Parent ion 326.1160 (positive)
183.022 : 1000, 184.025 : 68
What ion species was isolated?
[M+H]+
Neutral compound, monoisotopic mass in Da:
325.1081
Formula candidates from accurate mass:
C9H17ClF5N5 (-1.7 ppm), C16H20ClNO4 (+2.0 ppm), C10H15N9O2S (+5.5 ppm), C9H17ClFN7O3 (+6.7 ppm); 54 CHNOPSFCl formulas within 10 ppm
Which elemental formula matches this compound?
C16H20ClNO4
Annotated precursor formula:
C16H21ClNO4+
Predicted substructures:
carboxylic acid; tertiary amine; benzene ring; aryl chloride
Structure, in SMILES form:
CC(C(=O)O)N(Cc1cc2c(cc1Cl)OCCO2)C1CCC1
MS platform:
Bruker timsTOF Pro 2
Energy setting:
20 eV
Collision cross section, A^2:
170.1
